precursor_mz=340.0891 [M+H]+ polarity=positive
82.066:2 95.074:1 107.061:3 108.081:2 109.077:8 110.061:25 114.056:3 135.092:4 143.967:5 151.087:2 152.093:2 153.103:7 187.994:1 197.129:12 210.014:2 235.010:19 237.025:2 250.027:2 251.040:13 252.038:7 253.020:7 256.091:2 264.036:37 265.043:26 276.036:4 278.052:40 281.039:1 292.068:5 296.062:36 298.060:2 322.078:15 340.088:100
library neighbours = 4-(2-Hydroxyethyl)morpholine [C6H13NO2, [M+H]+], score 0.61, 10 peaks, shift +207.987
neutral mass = 339.0808
formula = C15H18ClN3O2S
smiles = OCCN(CCO)c1nc(-c2ccc(Cl)s2)nc2c1CCC2
instrument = Bruker timsTOF Pro 2
collision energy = 40 eV
ccs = 178.7
